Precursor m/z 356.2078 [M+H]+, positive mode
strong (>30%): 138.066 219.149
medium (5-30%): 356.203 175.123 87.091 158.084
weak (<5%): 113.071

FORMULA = C19H25N5O2
SMILES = Cc1ccc(CC(=O)N2CCN(C(=O)Nc3cc(C)nn3C)CC2)cc1
INSTRUMENT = Orbitrap ID-X
COLLISION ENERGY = NCE 20
